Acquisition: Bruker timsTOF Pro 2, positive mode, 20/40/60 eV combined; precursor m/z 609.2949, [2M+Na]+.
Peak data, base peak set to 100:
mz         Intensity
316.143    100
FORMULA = C18H19N3O
